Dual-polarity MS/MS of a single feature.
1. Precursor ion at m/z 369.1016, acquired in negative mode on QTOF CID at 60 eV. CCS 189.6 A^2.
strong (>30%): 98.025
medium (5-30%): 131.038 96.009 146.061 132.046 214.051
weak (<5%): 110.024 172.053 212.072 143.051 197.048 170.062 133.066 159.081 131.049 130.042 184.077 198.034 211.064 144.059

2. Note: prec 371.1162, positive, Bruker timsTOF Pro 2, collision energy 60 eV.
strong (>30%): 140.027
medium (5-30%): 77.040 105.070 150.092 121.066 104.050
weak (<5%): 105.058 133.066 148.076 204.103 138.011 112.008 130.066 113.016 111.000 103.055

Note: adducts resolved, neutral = 370.1089 from 369.1016 as [M-H]-, 370.1089 from 371.1162 as [M+H]+.
Question: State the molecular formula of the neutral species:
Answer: C20H19ClN2O3
Question: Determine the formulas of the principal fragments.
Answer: from the [M+H]+ precursor, 150.092 C9H12NO+; 140.027 C7H7ClN+; 121.066 C8H9O+; 105.070 C8H9+; 77.040 C6H5+
Question: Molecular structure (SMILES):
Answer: O=C(C1CC(=O)N(c2ccccc2Cl)C1)N1CCc2c(O)cccc2C1
